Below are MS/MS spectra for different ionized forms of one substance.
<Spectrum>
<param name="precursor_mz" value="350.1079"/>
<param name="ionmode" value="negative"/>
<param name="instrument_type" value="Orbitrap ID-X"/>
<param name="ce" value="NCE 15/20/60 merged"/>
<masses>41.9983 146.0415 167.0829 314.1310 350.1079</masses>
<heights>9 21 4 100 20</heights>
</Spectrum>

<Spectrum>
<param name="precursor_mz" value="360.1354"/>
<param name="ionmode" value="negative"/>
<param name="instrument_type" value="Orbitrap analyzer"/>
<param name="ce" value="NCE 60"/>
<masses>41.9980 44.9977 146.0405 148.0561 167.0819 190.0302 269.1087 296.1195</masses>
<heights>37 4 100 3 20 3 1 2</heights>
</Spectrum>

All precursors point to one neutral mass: 315.1385 from 350.1079 as [M+Cl]-; 315.1372 from 360.1354 as [M+HCOO]-.
{"formula": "C17H18FN3O2", "fragments": "from the [M+HCOO]- precursor, 167.0819 C8H11N2O2-; 146.0405 C9H5FN-; 41.9980 CNO-", "smiles": "NC(=O)C1(NC(=O)c2cnc3ccc(F)cc3c2)CCCCC1"}
